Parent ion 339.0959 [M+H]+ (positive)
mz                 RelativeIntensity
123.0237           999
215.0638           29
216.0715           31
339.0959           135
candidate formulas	C19H15FN2OS (-0.9 ppm), C13H15ClN6O3 (-2.3 ppm), C13H20ClF5S (-2.4 ppm), C9H21F2N2O5PS (+2.8 ppm); 50 CHNOPSFCl formulas within 5 ppm
formula	C19H15FN2OS
fragments	216.0715 C12H12N2S+; 123.0237 C7H4FO+
smiles	Cc1nc(-c2ccc3c(c2)CCN3C(=O)c2ccc(F)cc2)cs1
name	1-(4-FLUOROBENZOYL)-5-(2-METHYL-1,3-THIAZOL-4-YL)-2,3-DIHYDRO-1H-INDOLE
instrument	Orbitrap ID-X
collision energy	45% (normalized)
